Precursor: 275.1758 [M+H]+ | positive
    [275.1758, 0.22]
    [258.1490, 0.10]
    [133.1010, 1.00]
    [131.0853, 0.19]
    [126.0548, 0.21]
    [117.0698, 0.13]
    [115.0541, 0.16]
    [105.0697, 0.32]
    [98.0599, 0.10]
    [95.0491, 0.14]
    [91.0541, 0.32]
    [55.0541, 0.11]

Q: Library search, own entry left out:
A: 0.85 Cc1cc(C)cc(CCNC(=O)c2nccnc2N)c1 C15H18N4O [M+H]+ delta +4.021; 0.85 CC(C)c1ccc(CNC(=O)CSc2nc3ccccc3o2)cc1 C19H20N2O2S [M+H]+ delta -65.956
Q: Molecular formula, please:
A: C16H22N2O2
Q: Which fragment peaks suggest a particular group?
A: 91.0541 = benzyl/tropylium
Q: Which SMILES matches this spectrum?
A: Cc1cccc(C)c1CCNC(=O)C1CCNC(=O)C1
Q: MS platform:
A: Orbitrap ID-X, MSn scans merged into one pseudo-MS2
Q: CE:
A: stepped or merged NCE 20/30/40/60
